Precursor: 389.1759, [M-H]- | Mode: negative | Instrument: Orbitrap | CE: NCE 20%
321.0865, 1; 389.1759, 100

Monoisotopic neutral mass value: 390.1831. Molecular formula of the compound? C25H26O4. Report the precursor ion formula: C25H25O4-.
